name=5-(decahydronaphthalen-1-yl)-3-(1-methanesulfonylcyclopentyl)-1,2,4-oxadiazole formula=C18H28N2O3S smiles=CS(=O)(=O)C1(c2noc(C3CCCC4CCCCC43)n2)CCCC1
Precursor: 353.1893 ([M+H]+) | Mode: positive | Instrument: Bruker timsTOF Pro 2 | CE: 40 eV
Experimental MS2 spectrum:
273.1968 (100) = C17H25N2O+
81.0703 (69) = C6H9+
109.0765 (60) = C6H9N2+
95.0859 (35) = C7H11+
137.1329 (33) = C10H17+
67.0548 (23) = C5H7+
79.0544 (3) = C6H7+
137.0714 (3) = C7H9N2O+
Ion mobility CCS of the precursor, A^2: 182.5
